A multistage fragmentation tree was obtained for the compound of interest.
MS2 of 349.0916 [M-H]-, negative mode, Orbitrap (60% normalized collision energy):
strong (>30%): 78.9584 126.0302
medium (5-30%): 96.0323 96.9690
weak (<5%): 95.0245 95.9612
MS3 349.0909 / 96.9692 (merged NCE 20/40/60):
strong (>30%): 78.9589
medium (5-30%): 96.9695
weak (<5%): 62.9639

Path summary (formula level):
C11H18N4O7P-, minus C11H16N4O3 gives H2O4P-
Deduce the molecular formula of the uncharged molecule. C11H19N4O7P. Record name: Dextrorotation nimorazole phosphate ester. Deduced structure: Cc1ncc([N+](=O)[O-])n1CC(CN1CCOCC1)OP(=O)(O)O.
